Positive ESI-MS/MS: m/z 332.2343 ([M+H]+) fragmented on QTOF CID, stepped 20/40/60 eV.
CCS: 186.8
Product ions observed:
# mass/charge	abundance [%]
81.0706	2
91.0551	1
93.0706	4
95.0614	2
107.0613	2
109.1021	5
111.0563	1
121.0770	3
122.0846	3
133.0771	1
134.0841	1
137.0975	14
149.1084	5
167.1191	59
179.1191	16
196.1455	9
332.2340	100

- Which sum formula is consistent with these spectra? C19H29N3O2
- SMILES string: C1CCOC(c2nccn2C)C1CNC(=O)C=C1CCC(C)CC1
